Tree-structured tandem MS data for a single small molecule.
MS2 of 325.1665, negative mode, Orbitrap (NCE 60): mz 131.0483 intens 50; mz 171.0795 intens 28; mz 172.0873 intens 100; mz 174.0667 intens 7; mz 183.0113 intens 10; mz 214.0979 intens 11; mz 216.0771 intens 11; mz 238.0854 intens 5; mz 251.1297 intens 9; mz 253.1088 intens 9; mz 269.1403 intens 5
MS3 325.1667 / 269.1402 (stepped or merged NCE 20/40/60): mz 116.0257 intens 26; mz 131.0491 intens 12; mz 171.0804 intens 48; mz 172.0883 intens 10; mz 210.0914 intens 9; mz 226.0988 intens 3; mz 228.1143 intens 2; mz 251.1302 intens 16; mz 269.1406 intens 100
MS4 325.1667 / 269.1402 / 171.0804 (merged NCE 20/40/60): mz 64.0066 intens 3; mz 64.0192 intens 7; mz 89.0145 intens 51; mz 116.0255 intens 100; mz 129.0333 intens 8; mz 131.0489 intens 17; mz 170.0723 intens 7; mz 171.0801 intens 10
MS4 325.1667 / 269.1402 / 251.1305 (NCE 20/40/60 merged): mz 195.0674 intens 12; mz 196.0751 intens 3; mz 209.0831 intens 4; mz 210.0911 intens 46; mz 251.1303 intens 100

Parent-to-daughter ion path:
C18H21N4O2-, minus C3H4O gives C15H17N4O-, minus C5H8NO gives C10H9N3-
C18H21N4O2-, minus C3H4O gives C15H17N4O-, minus H2O gives C15H15N4-
{"adduct": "[M-H]-", "formula": "C18H22N4O2", "smiles": "O=C(c1ccnc2nc(CC3CC3)[nH]c12)N1CCOCC12CCC2"}
